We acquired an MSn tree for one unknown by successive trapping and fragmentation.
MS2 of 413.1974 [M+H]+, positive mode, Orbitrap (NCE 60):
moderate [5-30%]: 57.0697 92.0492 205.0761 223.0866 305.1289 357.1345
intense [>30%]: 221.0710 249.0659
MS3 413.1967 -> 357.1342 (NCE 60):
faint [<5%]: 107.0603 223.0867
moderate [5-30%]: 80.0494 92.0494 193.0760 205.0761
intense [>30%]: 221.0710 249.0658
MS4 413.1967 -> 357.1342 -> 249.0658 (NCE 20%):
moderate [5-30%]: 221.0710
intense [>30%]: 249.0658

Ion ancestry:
C25H25N4O2+ -(C4H8)-> C21H17N4O2+ -(C6H8N2)-> C15H9N2O2+
1. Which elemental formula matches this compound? C25H24N4O2
2. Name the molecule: 4-[4-(2-METHYLPROPYL)-3-OXO-3,4-DIHYDROQUINOXALIN-2-YL]-N-[(PYRIDIN-4-YL)METHYL]BENZAMIDE
3. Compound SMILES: CC(C)Cn1c(=O)c(-c2ccc(C(=O)NCc3ccncc3)cc2)nc2ccccc21
